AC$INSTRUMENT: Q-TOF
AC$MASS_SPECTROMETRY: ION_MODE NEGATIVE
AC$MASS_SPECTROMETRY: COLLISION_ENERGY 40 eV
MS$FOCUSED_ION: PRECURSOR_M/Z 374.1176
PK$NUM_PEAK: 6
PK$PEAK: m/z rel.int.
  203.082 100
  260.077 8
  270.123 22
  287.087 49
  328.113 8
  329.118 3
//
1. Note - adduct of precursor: [M+HCOO]-
2. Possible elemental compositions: C17H19N3O2S (-1.2 ppm), C14H17F2N3O4 (+2.1 ppm), C9H21ClFN7OS (-2.1 ppm), C19H20ClNO2 (+3.5 ppm), C17H16FN3O3 (+5.6 ppm); 53 CHNOPSFCl formulas within 10 ppm
3. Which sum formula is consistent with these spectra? C17H19N3O2S
4. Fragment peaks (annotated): 328.113 C17H18N3O2S-; 287.087 C15H15N2O2S-; 203.082 C11H11N2O2-
5. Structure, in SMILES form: N(Cc1sc(C)nc1C)C(=O)c1cccc(N2CCCC2=O)c1
